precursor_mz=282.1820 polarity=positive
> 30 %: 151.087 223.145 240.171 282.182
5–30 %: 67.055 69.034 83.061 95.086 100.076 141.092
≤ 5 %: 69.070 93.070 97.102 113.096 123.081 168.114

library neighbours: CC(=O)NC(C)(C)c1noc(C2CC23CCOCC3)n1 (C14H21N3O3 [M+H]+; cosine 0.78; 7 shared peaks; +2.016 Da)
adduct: [M+H]+
formula: C14H23N3O3
smiles: n1c(C(C)(C)NC(C)=O)noc1C1CCOC1C(C)C
instrument: Bruker timsTOF Pro 2
collision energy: 20/40/60 eV combined
ccs: 166.5
